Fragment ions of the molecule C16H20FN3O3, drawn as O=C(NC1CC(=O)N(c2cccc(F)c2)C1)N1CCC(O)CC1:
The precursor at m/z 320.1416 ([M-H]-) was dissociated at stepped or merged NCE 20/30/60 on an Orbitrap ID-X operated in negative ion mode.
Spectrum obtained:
>30%	41.9980; 176.0508; 320.1403
5-30%	143.0817; 177.0460
<5%	52.0187; 95.0296; 110.0405; 134.0404; 219.0566; 278.1300
